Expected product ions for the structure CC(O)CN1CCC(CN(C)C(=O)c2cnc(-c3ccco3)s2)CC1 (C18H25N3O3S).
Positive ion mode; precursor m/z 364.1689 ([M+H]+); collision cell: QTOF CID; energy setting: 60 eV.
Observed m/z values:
98.097	15
106.029	2
122.006	5
122.991	4
150.002	100
156.139	11
177.997	23
